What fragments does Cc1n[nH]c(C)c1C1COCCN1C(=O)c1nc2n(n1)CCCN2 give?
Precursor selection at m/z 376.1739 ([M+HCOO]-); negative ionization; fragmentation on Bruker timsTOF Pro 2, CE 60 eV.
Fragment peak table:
{"peakList": [[96.046, 39, "C5H6NO-"], [107.061, 20, "C6H7N2-"], [122.048, 13, "C4H4N5-"], [123.066, 20], [123.078, 8], [135.056, 13, "C7H7N2O-"], [136.065, 48], [137.072, 100, "C7H9N2O-"], [149.036, 5], [164.057, 11, "C6H6N5O-"]]}
Collision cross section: 178.8
